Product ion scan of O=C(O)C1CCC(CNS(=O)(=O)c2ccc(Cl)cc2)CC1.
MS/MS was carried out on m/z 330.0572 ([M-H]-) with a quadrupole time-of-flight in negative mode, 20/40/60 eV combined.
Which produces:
{(189.974; 100) "C6H5ClNO2S-"|(330.058; 78) "C14H17ClNO4S-"|(126.012; 16)|(174.963; 7) "C6H4ClO2S-"|(111.001; 5) "C6H4Cl-"|(79.982; 2) "H2NO2S-"}
CCS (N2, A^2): 178.6
